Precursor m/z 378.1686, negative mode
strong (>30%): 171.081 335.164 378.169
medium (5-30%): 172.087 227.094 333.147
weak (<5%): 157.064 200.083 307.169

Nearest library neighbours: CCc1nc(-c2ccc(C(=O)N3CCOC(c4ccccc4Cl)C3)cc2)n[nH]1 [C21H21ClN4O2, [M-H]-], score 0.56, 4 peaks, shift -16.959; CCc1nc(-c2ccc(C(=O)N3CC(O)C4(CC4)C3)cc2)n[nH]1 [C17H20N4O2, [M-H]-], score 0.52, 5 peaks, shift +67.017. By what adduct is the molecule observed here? [M-H]-. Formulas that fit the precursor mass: C19H21N7O2 (+0.5 ppm), C21H27F2NOS (-6.0 ppm), C15H26F5NO4 (-6.1 ppm), C13H25F4N3O5 (+7.5 ppm), C9H24F3N9O2S (+8.7 ppm); 73 CHNOPSFCl formulas within 10 ppm. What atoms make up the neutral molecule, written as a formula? C19H21N7O2. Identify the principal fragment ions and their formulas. 335.164 C18H19N6O-; 333.147 C18H17N6O-; 227.094 C12H11N4O-; 200.083 C11H10N3O-; 172.087 C10H10N3-. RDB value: 13. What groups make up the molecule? amide, benzene ring, pyrazole. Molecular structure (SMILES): CCc1nc(-c2ccc(C(=O)N3CCc4c(cnn4C)C3C(N)=O)cc2)n[nH]1. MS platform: Bruker timsTOF Pro 2. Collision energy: 20/40/60 eV combined. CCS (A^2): 203.5.
